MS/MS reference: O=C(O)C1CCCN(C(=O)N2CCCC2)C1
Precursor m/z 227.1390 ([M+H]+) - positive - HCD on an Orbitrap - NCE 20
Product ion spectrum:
strong (>30%): 227.1391 98.0601 209.1286 112.0758
medium (5-30%): 84.0808 72.0808
weak (<5%): 55.0543 156.0657
